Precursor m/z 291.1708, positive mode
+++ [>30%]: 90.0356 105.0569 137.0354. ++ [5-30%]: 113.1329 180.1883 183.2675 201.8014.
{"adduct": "[M+H]+", "candidate_formulas": "C16H22N2O3 (+1.7 ppm), C13H23FN2O4 (-2.3 ppm), C11H23ClN6O (+4.6 ppm), C14H19FN6 (-6.9 ppm), C13H26N2O3S (-10.0 ppm); 14 CHNOPSFCl formulas within 10 ppm", "formula": "C16H22N2O3", "smiles": "Cc1cc(C(=O)N2CCCC(OCC3CC3)C2)cc(O)n1", "instrument": "Bruker timsTOF Pro 2", "collision_energy": "60 eV", "ccs": "245.0"}
